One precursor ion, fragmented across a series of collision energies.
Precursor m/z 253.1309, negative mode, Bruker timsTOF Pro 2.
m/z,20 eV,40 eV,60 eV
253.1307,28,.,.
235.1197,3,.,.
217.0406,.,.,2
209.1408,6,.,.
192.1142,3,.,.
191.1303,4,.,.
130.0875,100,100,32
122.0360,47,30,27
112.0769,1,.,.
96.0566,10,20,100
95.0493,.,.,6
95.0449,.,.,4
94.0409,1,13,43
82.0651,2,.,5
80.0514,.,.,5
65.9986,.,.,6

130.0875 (C6H12NO2-) rules the low-energy spectrum, and 96.0566 (C4H6N3-) rules the high-energy one.
{"adduct": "[M-H]-", "formula": "C11H18N4O3", "smiles": "C(C)CCC(NC(=O)Cc1nc(C)n[nH]1)C(=O)O"}
